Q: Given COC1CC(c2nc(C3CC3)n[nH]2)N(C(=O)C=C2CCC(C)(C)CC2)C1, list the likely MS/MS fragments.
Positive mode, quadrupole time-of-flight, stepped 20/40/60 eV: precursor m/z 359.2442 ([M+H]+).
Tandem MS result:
strong (>30%): 209.141 [C10H17N4O+] 359.245 [C20H31N4O2+]
medium (5-30%): 81.071 [C6H9+] 100.076 [C5H10NO+] 110.072 [C5H8N3+] 123.118 [C9H15+] 136.088 [C7H10N3+] 160.088 [C9H10N3+] 177.114 [C9H13N4+]
weak (<5%): 151.113 [C10H15O+] 235.120 [C11H15N4O2+]
Ion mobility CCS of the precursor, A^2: 192.3
